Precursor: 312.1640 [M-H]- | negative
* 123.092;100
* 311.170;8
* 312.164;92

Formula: C14H21F2N5O
Groups: amide; secondary amine; piperidine
Name: N-[2-(2,2-difluoro-1-methylcyclopropyl)ethyl]-1-(piperidin-4-yl)-1H-1,2,3-triazole-5-carboxamide
Smiles: C1(F)(F)CC1(C)CCNC(=O)c1cnnn1C1CCNCC1
Instrument: Bruker timsTOF Pro 2
Collision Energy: 20 eV
Ccs: 184.8
